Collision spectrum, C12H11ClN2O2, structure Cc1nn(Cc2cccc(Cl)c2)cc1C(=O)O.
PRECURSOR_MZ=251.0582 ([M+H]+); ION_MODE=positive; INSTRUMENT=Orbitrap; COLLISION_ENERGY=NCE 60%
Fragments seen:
tall (over 30%): [125.015 [C7H6Cl+]]
medium (5 to 30%): [89.038 [C7H5+], 98.999]
short (up to 5%): [90.046 [C7H6+]]
